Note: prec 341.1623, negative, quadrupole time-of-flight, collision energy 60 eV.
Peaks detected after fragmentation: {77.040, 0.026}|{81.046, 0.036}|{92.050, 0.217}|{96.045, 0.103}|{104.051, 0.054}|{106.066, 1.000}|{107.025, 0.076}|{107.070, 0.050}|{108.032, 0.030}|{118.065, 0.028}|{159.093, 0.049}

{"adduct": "[M-H]-", "formula": "C18H22N4O3", "name": "N-[(3,5-dimethyl-1,2-oxazol-4-yl)methyl]-2-oxo-2-(4-phenylpiperazin-1-yl)acetamide", "smiles": "Cc1noc(C)c1CNC(=O)C(=O)N1CCN(c2ccccc2)CC1"}
